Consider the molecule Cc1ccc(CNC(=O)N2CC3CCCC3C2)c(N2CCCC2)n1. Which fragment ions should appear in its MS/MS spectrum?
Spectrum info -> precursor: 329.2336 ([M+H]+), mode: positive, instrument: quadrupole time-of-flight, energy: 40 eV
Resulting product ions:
95.086 | 12 [C7H11+]
106.066 | 14 [C7H8N+]
121.077 | 2 [C7H9N2+]
138.092 | 15 [C8H12NO+]
160.100 | 3 [C10H12N2+]
161.107 | 4 [C10H13N2+]
163.124 | 40 [C10H15N2+]
173.107 | 3 [C11H13N2+]
175.124 | 100 [C11H15N2+]
218.129 | 9 [C12H16N3O+]
